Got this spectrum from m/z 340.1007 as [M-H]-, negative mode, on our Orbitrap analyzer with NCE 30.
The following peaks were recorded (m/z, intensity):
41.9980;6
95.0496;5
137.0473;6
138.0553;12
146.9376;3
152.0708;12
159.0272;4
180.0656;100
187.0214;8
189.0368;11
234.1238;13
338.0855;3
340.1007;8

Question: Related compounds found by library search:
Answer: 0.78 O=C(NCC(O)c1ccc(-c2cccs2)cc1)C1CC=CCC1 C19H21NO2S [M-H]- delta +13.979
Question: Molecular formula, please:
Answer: C19H19NO3S
Question: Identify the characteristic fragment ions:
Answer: 41.9980 = cyanate
Question: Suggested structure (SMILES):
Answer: Cc1cc(C(=O)NCC(O)c2ccc(-c3ccsc3)cc2)c(C)o1
